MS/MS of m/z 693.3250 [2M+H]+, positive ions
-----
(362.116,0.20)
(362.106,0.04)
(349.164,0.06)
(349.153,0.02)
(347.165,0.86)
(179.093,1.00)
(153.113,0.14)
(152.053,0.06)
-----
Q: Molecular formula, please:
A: C16H22N6OS
Q: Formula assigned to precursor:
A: C32H45N12O2S2+
Q: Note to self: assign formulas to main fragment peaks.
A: 347.165 C16H23N6OS+, 179.093 C8H11N4O+, 153.113 C7H13N4+, 152.053 C8H10NS+
Q: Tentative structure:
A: CC(NC(=O)NCCc1nnc2n1CCC2)c1csc(C2CC2)n1
Q: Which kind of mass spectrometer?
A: Bruker timsTOF Pro 2
Q: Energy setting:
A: stepped 20/40/60 eV
Q: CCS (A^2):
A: 250.0
